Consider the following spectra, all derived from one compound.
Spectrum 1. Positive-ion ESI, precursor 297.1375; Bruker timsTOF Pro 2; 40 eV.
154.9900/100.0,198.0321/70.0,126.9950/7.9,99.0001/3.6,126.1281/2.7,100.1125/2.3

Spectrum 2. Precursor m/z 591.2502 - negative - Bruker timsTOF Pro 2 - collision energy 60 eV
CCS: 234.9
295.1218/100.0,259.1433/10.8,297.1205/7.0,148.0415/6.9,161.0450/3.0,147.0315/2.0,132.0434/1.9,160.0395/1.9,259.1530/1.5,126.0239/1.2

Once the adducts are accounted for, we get 296.1302 from 297.1375 as [M+H]+, 296.1287 from 591.2502 as [2M-H]-.
Write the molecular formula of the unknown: C15H21ClN2O2. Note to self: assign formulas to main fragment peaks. from the [M+H]+ precursor, 198.0321 C9H9ClNO2+, 154.9900 C7H4ClO2+, 126.9950 C6H4ClO+, 99.0001 C5H4Cl+. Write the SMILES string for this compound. O=C(NCCN1CCCCCC1)c1cc(O)ccc1Cl.
